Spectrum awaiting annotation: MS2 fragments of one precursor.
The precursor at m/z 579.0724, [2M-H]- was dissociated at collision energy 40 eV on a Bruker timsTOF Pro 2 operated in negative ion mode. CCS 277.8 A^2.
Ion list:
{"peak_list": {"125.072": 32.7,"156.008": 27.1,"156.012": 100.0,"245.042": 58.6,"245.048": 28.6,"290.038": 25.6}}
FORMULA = C10H14N2O4S2
SMILES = Cc1sc(CCNS(=O)(=O)C2CC2)nc1C(=O)O
